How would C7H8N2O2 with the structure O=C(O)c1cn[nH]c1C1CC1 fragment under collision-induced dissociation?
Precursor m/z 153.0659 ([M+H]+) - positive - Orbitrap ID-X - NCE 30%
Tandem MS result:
(53.0385 3)  (67.0415 3)  (69.0445 9)[C3H5N2+]  (80.0493 90)  (81.0445 13)[C4H5N2+]  (83.0602 2)[C4H7N2+]  (97.0395 3)[C4H5N2O+]  (99.0551 3)[C4H7N2O+]  (107.0602 82)[C6H7N2+]  (108.0442 14)  (109.0759 2)[C6H9N2+]  (125.0344 19)[C5H5N2O2+]  (125.0708 4)[C6H9N2O+]  (135.0551 100)[C7H7N2O+]  (153.0658 8)[C7H9N2O2+]
